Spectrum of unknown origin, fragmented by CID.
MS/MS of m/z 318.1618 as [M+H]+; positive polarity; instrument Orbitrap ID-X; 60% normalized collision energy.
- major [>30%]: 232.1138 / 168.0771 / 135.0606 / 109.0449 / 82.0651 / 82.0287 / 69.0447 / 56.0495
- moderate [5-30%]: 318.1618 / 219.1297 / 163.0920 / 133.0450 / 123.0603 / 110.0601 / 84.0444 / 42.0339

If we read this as [M+H]+, the neutral should be 318.1618 - 1.0073 = 317.1545 Da.
Considering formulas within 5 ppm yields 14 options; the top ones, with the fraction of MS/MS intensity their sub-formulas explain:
C17H20FN3O2 +1.8 ppm, 100%
C14H21F2N3O3 -1.8 ppm, 83%
C15H25FNO3P -3.4 ppm, 68%
The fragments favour C17H20FN3O2 (+1.8 ppm; RDBE 9).
Explaining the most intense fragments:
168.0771 C7H10N3O2+, loss of C10H11F
135.0606 C9H8F+, loss of C8H13N3O2
109.0449 C7H6F+, loss of C10H15N3O2; fluorobenzyl
82.0651 C5H8N+, loss of C12H13FN2O2
56.0495 C3H6N+, loss of C14H15FN2O2
Interpreted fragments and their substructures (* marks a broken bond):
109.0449 *C(*)c1cccc(F)c1
82.0651 *C1CCN(*)CC1
The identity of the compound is C1CC(c2cccc(F)c2)CCN1c1cc(=O)n(C)c(=O)n1C, formula C17H20FN3O2.
